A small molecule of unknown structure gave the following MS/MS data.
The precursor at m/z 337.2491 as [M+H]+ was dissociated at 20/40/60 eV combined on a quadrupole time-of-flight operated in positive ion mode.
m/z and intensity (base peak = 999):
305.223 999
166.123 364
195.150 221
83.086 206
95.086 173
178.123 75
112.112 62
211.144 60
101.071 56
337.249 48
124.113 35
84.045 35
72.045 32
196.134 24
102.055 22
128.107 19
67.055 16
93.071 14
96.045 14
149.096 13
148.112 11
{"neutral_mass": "336.2413", "formula": "C19H32N2O3", "groups": "amide, methoxy", "smiles": "COC1(CNC(=O)C2CN(C(=O)C3CCCCC3)C2)CCCCC1"}
